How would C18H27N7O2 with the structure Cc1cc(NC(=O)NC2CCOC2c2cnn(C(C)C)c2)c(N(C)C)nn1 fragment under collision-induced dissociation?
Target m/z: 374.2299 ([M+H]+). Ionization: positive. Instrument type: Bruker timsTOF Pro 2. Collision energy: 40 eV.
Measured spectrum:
BEGIN PEAKS
153.114; I=100 <C7H13N4+>,
179.093; I=48 <C8H11N4O+>,
138.090; I=9 <C8H12NO+>,
110.072; I=6 <C5H8N3+>,
151.098; I=5 <C7H11N4+>,
93.045; I=3 <C5H5N2+>,
125.095; I=2,
136.051; I=2 <C6H6N3O+>
END PEAKS
CCS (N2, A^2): 192.4
